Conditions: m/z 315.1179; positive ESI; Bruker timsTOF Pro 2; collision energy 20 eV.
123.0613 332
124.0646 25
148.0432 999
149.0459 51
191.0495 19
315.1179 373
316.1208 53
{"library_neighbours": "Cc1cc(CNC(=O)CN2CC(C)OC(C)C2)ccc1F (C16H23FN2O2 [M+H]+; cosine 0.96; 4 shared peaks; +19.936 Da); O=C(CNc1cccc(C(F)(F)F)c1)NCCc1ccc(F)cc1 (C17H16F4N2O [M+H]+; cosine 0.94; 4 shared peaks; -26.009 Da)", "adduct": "[M+H]+", "neutral_mass": "314.1100", "candidate_formulas": "C14H19FN2O3S (+1.9 ppm), C9H14F4N6O2 (-2.6 ppm), C8H20FN6O2PS (+5.1 ppm); 51 CHNOPSFCl formulas within 10 ppm", "formula": "C14H19FN2O3S", "smiles": "Cc1ccc(CNC(=O)CN2CCS(=O)(=O)CC2)cc1F"}
